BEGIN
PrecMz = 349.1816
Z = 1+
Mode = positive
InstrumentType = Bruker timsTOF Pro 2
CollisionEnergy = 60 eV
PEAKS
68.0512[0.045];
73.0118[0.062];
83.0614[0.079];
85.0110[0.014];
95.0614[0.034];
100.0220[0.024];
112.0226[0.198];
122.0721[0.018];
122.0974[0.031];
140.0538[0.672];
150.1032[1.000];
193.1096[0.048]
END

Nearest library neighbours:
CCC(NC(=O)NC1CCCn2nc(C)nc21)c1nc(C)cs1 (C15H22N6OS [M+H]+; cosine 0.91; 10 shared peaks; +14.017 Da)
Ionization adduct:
[M+H]+
Possible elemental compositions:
C16H24N6OS (+3.1 ppm), C8H20F4N10O (-4.1 ppm), C23H24O3 (+5.1 ppm), C15H23F3N4O2 (-8.6 ppm); 45 CHNOPSFCl formulas within 10 ppm
Which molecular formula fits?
C16H24N6OS
Connectivity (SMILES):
CCc1nc2n(n1)CCCC2NC(=O)NC(CC)c1ncc(C)s1
Name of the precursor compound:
3-{2-ethyl-5H,6H,7H,8H-[1,2,4]triazolo[1,5-a]pyridin-8-yl}-1-[1-(5-methyl-1,3-thiazol-2-yl)propyl]urea
